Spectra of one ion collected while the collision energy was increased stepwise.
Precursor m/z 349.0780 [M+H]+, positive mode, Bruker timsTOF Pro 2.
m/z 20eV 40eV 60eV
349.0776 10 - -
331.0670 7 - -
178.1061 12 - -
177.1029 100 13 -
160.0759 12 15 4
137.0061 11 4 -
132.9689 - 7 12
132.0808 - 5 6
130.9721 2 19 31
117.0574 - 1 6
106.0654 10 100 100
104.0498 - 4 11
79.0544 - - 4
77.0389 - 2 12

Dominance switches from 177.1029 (C10H13N2O+) to 106.0654 (C7H8N+) across the collision energy range.
{"formula": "C17H17ClN2O2S", "smiles": "O=C(CCc1ccc(Cl)s1)NC1CCN(c2ccccc2)C1=O"}
